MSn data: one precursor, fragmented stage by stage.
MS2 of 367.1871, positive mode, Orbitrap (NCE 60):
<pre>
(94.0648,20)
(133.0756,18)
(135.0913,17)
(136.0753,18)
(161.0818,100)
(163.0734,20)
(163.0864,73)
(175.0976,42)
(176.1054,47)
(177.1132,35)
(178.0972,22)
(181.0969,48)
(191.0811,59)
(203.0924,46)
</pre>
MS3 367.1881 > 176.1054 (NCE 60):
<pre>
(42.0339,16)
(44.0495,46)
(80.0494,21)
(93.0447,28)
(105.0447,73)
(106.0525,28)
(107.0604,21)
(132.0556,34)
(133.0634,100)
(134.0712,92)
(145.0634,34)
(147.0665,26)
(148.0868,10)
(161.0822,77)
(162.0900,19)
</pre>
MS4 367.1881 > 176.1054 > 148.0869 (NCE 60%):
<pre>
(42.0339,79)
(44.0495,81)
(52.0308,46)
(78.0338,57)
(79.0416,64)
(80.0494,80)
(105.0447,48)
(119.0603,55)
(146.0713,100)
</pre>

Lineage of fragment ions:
C19H23N6O2+ -(C10H11N2O2)-> C9H12N4+ -(CH2N)-> C8H10N3+
Q: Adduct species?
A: [M+H]+
Q: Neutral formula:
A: C19H22N6O2
Q: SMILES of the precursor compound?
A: CN(C)c1nc2ccc(NC(=O)c3cncc(N4CCOCC4)c3)cc2[nH]1
